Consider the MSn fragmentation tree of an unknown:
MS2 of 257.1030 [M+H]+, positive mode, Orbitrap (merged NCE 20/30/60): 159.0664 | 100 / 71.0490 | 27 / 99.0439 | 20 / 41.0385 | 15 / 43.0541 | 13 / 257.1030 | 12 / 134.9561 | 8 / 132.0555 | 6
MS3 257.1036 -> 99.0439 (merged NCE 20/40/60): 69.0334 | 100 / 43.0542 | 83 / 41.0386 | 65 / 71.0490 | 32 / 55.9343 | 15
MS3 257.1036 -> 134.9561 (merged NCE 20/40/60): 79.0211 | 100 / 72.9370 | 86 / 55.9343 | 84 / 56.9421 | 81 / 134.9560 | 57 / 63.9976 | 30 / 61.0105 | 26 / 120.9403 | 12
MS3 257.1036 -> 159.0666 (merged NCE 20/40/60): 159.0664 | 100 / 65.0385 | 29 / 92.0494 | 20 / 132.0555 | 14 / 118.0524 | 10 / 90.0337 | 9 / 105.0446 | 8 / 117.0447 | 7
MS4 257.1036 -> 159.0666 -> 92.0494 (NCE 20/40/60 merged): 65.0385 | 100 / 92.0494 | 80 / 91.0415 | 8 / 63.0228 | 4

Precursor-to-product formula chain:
C13H13N4O2+ -(C5H6O2)-> C8H7N4+
formula	C13H12N4O2
smiles	c1ccc2c(-c3noc(C4CCOC4)n3)n[nH]c2c1
